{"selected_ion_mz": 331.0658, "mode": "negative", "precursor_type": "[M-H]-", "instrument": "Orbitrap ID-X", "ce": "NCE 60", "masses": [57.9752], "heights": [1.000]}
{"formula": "C18H12N4OS", "smiles": "O=c1[nH]c(=S)[nH]c2nc(-c3ccccc3)c(-c3ccccc3)nc12", "name": "SCR7 pyrazine"}
